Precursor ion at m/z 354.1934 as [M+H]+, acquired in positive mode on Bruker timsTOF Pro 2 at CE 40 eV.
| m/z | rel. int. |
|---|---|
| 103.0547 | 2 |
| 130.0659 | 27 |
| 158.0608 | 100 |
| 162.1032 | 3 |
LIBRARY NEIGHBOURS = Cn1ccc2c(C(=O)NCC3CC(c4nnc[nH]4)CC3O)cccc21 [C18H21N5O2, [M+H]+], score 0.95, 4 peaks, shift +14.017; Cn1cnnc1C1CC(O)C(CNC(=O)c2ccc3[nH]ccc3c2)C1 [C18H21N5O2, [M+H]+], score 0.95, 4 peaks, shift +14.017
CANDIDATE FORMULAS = C11H25ClFN9O (+1.9 ppm), C19H23N5O2 (+2.7 ppm), C24H23N3 (-8.7 ppm); 33 CHNOPSFCl formulas within 10 ppm
FORMULA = C19H23N5O2
FRAGMENTS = 162.1032 C9H12N3+, 158.0608 C10H8NO+, 130.0659 C9H8N+
SMILES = c1cc(C(=O)NCC2CC(c3nncn3C)CC2O)c2ccn(C)c2c1
